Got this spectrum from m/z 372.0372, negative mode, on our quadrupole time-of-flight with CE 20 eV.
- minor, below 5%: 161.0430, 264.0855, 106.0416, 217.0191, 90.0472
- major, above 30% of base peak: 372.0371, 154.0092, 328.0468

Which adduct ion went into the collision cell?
[M-H]-
Formula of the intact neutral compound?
C18H15NO4S2
Please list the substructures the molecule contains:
carboxylic acid; sulfone; benzene ring; thiazole
Please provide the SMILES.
Cc1ccc(S(=O)(=O)Cc2csc(-c3cccc(C(=O)O)c3)n2)cc1
